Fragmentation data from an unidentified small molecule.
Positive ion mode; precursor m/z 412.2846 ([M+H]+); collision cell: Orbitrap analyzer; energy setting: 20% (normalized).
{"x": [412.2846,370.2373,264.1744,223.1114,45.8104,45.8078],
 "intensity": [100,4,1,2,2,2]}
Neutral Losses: C3H6 (propene) to 370.2373
Formula: C26H37NO3
Groups: ester, alcohol, tertiary amine, benzene ring
Name: Fesoterodine
Smiles: CC(C)C(=O)Oc1ccc(CO)cc1C(CCN(C(C)C)C(C)C)c1ccccc1
